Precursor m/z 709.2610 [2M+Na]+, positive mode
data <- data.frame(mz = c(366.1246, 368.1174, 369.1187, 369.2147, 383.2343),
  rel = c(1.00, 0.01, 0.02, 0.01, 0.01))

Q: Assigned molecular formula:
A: C18H21N3O2S
Q: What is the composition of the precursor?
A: C36H42N6NaO4S2+
Q: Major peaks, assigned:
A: 366.1246 C18H21N3NaO2S+
Q: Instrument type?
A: Bruker timsTOF Pro 2
Q: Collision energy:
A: 40 eV
Q: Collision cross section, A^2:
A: 267.0
